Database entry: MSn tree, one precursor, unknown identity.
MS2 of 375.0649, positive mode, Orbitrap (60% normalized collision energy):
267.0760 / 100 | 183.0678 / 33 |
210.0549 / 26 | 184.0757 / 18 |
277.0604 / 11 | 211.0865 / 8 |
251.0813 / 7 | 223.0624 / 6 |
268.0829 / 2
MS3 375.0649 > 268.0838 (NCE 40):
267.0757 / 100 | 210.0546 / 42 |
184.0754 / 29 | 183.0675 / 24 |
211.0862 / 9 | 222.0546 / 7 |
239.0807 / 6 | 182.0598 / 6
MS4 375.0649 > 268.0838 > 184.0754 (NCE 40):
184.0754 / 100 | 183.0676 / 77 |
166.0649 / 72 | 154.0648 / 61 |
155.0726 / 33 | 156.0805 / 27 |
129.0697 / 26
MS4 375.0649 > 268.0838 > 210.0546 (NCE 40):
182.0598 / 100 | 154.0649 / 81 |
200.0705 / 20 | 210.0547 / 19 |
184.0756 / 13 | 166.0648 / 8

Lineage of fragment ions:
C17H15N2O6S+ -(C2H3O3S)-> C15H12N2O3+
adduct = [M+H]+
formula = C17H14N2O6S
name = Iguratimod
smiles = CS(=O)(=O)Nc1cc2occ(NC=O)c(=O)c2cc1Oc1ccccc1
